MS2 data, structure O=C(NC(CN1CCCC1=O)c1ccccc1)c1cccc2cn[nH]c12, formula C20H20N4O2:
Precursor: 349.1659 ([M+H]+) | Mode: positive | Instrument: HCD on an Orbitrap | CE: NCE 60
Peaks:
TALL:
69.0335 [C4H5O+]	163.0502	188.1071 [C12H14NO+]	120.0808 [C8H10N+]	145.0396 [C8H5N2O+]	117.0447 [C7H5N2+]
MEDIUM:
170.0966 [C12H12N+]	91.0542 [C7H7+]	105.0699 [C8H9+]	160.1121 [C11H14N+]	131.0855 [C10H11+]	103.0542 [C8H7+]
